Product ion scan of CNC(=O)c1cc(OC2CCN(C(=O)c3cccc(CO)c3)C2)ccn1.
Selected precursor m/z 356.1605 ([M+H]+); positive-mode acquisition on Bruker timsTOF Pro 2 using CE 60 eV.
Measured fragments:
> (76.0181,26) "C5H2N+"
> (89.0393,999) "C7H5+"
> (91.0546,77) "C7H7+"
> (94.0292,260) "C5H4NO+"
> (107.0495,149) "C7H7O+"
> (108.0457,70) "C6H6NO+"
> (112.0402,25) "C5H6NO2+"
> (118.0405,33)
> (119.0487,24) "C8H7O+"
> (119.0555,28)
> (119.0726,40) "C8H9N+"
> (122.0247,113) "C6H4NO2+"
> (135.0447,461) "C8H7O2+"
> (135.0562,274) "C7H7N2O+"
